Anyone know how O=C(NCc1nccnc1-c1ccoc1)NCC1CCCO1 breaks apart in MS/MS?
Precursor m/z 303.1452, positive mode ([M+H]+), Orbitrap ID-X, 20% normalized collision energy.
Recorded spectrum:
85.064; 3.5 / 102.091; 51.4 / 159.055; 29.4 / 176.082; 100.0 / 202.061; 46.4 / 303.144; 4.2
